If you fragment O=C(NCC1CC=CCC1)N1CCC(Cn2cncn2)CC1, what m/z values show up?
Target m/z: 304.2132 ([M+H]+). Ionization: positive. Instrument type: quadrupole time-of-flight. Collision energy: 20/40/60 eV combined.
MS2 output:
Tall, above 30% of base peak: 98.0970,167.1295,193.1089. Medium, 5-30%: 79.0548,81.0704,235.1808,304.2137. Short, below 5%: 70.0405,124.0760.
CCS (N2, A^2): 175.2
